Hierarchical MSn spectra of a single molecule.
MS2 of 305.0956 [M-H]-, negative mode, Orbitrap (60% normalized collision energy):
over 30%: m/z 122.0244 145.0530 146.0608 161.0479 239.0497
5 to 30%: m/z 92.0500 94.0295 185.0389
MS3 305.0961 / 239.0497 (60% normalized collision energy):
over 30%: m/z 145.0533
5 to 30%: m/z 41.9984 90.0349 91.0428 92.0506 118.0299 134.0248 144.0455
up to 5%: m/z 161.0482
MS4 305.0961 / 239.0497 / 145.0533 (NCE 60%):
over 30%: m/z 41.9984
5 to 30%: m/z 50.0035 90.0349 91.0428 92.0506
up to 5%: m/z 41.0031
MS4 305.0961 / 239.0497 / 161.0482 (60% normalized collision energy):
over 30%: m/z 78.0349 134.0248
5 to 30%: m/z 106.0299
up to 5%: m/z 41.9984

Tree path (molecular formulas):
C15H17N2O3S-, minus C5H6 gives C10H11N2O3S-, minus CH4NO2S gives C9H7NO-
{"formula": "C15H18N2O3S", "smiles": "CNS(=O)(=O)c1ccc(NC(=O)C2CC3C=CC2C3)cc1", "name": "N-[4-(methylsulfamoyl)phenyl]bicyclo[2.2.1]hept-5-ene-2-carboxamide"}
